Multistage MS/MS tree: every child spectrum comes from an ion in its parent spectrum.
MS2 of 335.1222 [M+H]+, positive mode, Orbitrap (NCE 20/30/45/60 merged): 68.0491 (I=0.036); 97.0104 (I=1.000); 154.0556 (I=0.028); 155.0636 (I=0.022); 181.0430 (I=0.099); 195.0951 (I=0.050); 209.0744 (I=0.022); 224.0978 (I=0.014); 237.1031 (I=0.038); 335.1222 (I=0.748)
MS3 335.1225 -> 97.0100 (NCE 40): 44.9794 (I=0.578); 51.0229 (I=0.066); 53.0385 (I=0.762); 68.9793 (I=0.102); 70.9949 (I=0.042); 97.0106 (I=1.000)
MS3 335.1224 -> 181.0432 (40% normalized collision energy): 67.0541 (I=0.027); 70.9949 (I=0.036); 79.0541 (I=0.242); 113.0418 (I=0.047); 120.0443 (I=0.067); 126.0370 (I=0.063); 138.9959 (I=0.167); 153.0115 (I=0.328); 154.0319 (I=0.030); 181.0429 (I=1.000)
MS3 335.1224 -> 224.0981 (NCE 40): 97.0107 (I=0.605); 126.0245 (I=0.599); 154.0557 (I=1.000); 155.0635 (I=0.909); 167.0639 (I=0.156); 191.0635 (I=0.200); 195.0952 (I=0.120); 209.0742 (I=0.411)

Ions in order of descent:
C17H20FN2O2S+ -(C12H15FN2O2)-> C5H5S+
C17H20FN2O2S+ -(C9H11FO)-> C8H9N2OS+
C17H20FN2O2S+ -(C6H4FO)-> C11H16N2OS+
formula	C17H19FN2O2S
name	2-(4-fluorophenoxy)-N-{1-[(thiophen-3-yl)methyl]pyrrolidin-3-yl}acetamide
smiles	O=C(COc1ccc(F)cc1)NC1CCN(Cc2ccsc2)C1
